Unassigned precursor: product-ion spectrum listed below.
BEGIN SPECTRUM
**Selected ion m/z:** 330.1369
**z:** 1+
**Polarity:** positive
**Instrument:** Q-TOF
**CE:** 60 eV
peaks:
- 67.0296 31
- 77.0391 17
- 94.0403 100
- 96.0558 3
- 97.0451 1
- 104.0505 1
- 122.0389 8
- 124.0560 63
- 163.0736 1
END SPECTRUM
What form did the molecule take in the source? [M+H]+. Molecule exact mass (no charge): 329.1288. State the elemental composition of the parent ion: C16H17FN5O2+. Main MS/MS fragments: 124.0560 C7H7FN+; 94.0403 C4H4N3+; 77.0391 C6H5+. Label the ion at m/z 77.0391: C6H5+. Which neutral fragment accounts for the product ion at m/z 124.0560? C9H10N4O2. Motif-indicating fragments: 77.0391 = phenyl. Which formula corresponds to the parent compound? C16H16FN5O2. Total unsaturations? 11. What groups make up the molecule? amide; lactam; benzene ring; aryl fluoride. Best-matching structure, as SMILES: CN(C(=O)c1nccnc1N)C1CCN(c2ccccc2F)C1=O.
